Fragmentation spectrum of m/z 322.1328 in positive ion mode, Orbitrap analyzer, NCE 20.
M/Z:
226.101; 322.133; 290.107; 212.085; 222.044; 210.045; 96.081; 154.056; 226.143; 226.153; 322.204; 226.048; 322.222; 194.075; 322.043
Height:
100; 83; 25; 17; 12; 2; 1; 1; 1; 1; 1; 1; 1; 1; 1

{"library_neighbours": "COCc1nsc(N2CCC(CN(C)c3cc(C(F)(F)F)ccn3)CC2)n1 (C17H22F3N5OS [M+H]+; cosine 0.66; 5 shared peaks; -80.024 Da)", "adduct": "[M+H]+", "formula": "C14H19N5O2S", "precursor_ion": "C14H20N5O2S+", "fragments": "290.107 C13H16N5OS+, 226.101 C10H16N3OS+, 212.085 C9H14N3OS+"}
